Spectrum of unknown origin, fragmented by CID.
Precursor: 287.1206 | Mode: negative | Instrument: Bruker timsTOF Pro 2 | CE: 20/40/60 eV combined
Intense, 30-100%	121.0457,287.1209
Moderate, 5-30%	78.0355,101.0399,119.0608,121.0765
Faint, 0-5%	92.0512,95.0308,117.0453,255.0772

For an [M-H]- ion, the uncharged species has mass 287.1206 + 1.0073 = 288.1279 Da.
Formula: C16H17FN2O2, +1.6 ppm, RDBE 9 (one of 26 candidates at 10 ppm).
Major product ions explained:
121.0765 C7H9N2-, loss of C9H7FO2
121.0457 C8H6F-, loss of C8H10N2O2
119.0608 C7H7N2-, loss of C9H9FO2
101.0399 C8H5-, loss of C8H11FN2O2
Likely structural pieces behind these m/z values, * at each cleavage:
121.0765 *c1cccnc1CN(*)C
121.0457 *CCc1ccc(F)cc1
119.0608 *c1cccnc1CN(*)C
101.0399 *CCc1ccc(*)cc1
Pretty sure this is C(CN(C)Cc1ncccc1C(=O)O)c1ccc(F)cc1 - formula checks out as C16H17FN2O2.
